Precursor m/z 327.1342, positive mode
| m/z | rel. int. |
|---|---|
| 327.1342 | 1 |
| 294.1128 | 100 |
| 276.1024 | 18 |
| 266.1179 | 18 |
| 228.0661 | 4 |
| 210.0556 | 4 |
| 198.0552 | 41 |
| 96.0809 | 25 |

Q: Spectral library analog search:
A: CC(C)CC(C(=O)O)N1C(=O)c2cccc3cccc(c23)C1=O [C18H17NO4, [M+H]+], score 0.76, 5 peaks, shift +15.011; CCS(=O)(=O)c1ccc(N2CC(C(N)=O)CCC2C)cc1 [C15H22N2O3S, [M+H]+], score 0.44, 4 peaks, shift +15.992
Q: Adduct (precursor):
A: [M+H]+
Q: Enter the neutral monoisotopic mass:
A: 326.1267
Q: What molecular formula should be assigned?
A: C18H18N2O4
Q: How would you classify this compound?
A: Isoquinolines and derivatives / Isoquinolones and derivatives
Q: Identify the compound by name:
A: scriptaid
Q: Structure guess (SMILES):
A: c1ccc2cccc3c2c1C(=O)N(CCCCCC(=O)NO)C3=O
Q: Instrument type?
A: Orbitrap ID-X
Q: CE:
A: 20% (normalized)
